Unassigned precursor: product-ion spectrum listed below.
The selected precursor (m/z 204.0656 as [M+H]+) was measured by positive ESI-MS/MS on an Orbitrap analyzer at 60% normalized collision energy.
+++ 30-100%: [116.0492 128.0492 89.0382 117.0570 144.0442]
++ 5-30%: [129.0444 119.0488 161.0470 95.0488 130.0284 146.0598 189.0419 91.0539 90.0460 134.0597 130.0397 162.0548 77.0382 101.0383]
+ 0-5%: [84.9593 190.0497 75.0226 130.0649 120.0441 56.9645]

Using [M+H]+, the arithmetic 204.0656 - 1.0073 gives 203.0583 Da for M.
Within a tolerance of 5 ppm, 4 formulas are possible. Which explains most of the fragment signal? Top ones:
C11H9NO3 +0.4 ppm, 92%
C9H11F2NS +1.5 ppm, 28%
C6H10ClN5O +4.6 ppm, 9%
Assigning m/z 144.0442 as C9H6NO+ works for C11H9NO3; the same peak has no subformula in C9H11F2NS.
Formula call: C11H9NO3 | +0.4 ppm | RDBE 8
Breaking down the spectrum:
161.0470 C9H7NO2+, loss of C2H3O
144.0442 C9H6NO+, loss of C2H4O2
128.0492 C9H6N+, loss of C2H4O3
117.0570 C8H7N+, loss of C3H3O3
116.0492 C8H6N+, loss of C3H4O3
Bond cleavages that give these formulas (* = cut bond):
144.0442 *Oc1cc(*)c2ccccc2n1
128.0492 *c1cc(*)c2ccccc2n1
Class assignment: Quinolines and derivatives
The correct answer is 2-methoxyquinoline-4-carboxylic acid, C11H9NO3, SMILES COc1cc(C(=O)O)c2ccccc2n1.
